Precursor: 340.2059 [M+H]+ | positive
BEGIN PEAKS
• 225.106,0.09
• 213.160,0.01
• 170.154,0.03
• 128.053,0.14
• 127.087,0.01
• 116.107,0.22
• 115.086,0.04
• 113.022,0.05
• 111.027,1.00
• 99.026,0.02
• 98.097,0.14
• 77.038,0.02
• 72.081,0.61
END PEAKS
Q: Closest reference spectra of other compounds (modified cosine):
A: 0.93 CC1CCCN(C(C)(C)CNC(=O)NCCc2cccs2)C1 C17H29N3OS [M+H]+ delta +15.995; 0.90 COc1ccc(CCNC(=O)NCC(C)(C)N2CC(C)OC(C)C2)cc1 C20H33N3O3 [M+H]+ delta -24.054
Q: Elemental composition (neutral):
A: C17H29N3O2S
Q: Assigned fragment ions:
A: 225.106 C11H17N2OS+, 128.053 C6H10NS+, 116.107 C6H14NO+, 115.086 C5H11N2O+, 111.027 C6H7S+, 98.097 C6H12N+, 72.081 C4H10N+
Q: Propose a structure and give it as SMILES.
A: CC1CN(C(C)(C)CNC(=O)NCCc2cccs2)CC(C)O1
Q: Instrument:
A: Bruker timsTOF Pro 2
Q: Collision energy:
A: 40 eV
Q: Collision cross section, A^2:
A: 181.1
